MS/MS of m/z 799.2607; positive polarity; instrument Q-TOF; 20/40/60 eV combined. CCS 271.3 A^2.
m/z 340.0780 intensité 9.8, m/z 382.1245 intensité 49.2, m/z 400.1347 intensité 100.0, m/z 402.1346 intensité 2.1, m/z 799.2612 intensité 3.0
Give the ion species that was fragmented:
[2M+H]+
Molecular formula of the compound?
C17H22FN3O5S
